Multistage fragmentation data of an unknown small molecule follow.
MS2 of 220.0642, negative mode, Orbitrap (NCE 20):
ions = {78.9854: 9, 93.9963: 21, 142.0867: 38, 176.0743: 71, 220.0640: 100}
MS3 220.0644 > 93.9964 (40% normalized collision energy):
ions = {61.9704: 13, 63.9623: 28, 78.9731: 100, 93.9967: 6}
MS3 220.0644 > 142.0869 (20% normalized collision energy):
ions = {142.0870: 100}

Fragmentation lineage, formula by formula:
C8H14NO4S- -(C7H10O2)-> CH4NO2S-
C8H14NO4S- -(CH2O2S)-> C7H12NO2-
- What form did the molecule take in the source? [M-H]-
- What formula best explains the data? C8H15NO4S
- Structure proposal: O=S(C)(=O)N1CCC(CC(=O)O)CC1
